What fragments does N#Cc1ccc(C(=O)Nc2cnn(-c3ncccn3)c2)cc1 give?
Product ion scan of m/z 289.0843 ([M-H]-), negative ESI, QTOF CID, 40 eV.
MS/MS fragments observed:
**INTENSE, > 30 %** 102.0344 [C7H4N-], 159.0313
**MODERATE, 5–30 %** 94.0404 [C4H4N3-], 108.0194 [C4H2N3O-], 131.0370, 186.0428 [C8H4N5O-], 235.0635
**FAINT, ≤ 5 %** 92.0244 [C4H2N3-], 104.0257, 105.0329, 132.0225, 132.0442 [C8H6NO-], 143.0352 [C7H3N4-], 194.0360 [C11H4N3O-], 262.0728 [C14H8N5O-]
Ion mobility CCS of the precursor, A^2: 170.5
